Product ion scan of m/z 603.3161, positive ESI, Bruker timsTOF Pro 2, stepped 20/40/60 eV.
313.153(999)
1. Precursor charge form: [2M+Na]+
2. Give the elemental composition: C16H22N2O3
3. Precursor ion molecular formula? C32H44N4NaO6+
